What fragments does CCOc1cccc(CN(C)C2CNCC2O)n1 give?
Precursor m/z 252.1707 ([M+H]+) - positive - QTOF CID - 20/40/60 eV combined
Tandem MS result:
# Peak m/z;RA
68.050;3
80.050;18
81.034;4
108.045;10
136.076;17
139.087;8
167.118;30
177.102;4
179.118;6
208.145;9
252.171;100
